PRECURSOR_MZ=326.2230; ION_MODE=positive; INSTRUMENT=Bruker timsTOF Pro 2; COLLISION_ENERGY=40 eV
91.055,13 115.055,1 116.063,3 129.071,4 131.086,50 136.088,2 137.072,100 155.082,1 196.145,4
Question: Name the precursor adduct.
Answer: [M+H]+
Question: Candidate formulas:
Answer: C12H29ClFN7 (+0.1 ppm), C20H27N3O (+1.0 ppm), C17H28FN3O2 (-2.6 ppm); 17 CHNOPSFCl formulas within 10 ppm
Question: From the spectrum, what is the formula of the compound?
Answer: C20H27N3O
Question: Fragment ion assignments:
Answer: 196.145 C10H18N3O+, 137.072 C7H9N2O+, 131.086 C10H11+, 129.071 C10H9+, 91.055 C7H7+
Question: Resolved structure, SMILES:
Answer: C(CC)N(C(=O)c1cc(CCC)n[nH]1)C1CCc2ccccc2C1
